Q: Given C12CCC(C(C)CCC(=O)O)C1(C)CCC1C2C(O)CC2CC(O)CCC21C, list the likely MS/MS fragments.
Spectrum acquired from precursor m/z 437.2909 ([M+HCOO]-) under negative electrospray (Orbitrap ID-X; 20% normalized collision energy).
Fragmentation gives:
# >30%
391.2836 [C24H39O4-]
# 5-30%
44.9977 [CHO2-]
